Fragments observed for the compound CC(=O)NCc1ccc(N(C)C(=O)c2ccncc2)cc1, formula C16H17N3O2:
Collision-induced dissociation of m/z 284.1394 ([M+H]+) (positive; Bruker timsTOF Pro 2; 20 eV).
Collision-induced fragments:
over 30%	225.103 119.061
5 to 30%	284.140 213.103
CCS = 161.4
